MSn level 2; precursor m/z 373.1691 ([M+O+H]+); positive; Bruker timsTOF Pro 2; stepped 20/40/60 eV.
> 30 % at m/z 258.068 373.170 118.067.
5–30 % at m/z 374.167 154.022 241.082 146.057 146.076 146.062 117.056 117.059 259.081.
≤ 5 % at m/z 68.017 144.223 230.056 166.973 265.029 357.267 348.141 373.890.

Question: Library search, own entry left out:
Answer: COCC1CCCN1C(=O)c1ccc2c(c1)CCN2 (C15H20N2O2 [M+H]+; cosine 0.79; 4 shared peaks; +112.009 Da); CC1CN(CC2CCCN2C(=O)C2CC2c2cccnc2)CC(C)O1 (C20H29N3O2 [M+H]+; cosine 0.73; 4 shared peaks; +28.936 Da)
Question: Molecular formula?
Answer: C19H24N4OS
Question: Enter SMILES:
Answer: CC1CCCN(Cc2csc(NC(=O)C3CC3c3cccnc3)n2)C1
